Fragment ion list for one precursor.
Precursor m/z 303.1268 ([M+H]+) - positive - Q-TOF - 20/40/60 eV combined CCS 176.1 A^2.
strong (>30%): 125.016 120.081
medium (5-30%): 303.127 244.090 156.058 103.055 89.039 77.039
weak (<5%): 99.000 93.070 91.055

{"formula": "C17H19ClN2O", "smiles": "CN(Cc1ccc(Cl)cc1)C(=O)C(N)Cc1ccccc1"}
